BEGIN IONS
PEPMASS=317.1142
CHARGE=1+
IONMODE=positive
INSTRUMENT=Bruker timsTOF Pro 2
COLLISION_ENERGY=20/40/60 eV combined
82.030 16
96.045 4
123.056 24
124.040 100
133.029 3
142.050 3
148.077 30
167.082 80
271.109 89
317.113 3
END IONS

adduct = [M+H]+
formula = C16H16N2O5
groups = carboxylic acid; amide; benzene ring
smiles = Cc1nc(C(=O)N2CCOc3ccccc3C2C(=O)O)c(C)o1
